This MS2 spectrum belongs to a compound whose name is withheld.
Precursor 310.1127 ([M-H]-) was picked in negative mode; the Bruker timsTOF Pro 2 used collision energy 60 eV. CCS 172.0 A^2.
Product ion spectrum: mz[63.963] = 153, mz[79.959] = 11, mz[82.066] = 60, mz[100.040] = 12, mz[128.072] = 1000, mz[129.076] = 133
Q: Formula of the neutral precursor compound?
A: C15H21NO4S
Q: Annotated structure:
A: CCc1ccc(CS(=O)(=O)N2C(C)CCC2C(=O)O)cc1
